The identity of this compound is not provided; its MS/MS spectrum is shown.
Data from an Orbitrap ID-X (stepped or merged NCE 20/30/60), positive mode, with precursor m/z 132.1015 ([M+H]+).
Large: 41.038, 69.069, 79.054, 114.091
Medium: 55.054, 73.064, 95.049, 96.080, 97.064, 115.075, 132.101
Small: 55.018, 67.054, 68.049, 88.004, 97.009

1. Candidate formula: C6H13NO2
2. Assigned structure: NCCCCCC(=O)O
3. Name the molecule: 6-aminohexanoic acid
